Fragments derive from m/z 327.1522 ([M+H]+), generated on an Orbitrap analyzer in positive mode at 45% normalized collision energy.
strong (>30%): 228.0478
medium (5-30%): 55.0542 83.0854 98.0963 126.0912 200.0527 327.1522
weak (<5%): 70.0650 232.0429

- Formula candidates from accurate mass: C19H22N2OS (-1.1 ppm), C13H25Cl2FN4 (+2.7 ppm), C14H22F4N2S (+2.9 ppm); 19 CHNOPSFCl formulas within 5 ppm
- Write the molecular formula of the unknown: C19H22N2OS
- Which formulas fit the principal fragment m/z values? 228.0478 C13H10NOS+; 200.0527 C12H10NS+; 126.0912 C7H12NO+; 98.0963 C6H12N+; 83.0854 C6H11+; 55.0542 C4H7+
- Identify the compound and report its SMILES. n1c(-c2ccc(C(=O)N3CCCCCC3)cc2)csc1C1CC1
- Name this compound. 1-[4-(2-CYCLOPROPYL-1,3-THIAZOL-4-YL)BENZOYL]AZEPANE
